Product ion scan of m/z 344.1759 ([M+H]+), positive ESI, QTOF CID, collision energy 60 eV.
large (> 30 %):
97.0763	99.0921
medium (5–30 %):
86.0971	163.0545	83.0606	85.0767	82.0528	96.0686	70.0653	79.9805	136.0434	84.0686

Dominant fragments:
99.0921 C5H11N2+; 97.0763 C5H9N2+; 86.0971 C5H12N+; 85.0767 C4H9N2+; 83.0606 C4H7N2+
What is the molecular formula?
C14H25N5O3S
Functional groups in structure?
tertiary amine, sulfonamide, piperazine
Suggested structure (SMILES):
CCN(CC)S(=O)(=O)N1CCN(Cc2noc(C3CC3)n2)CC1
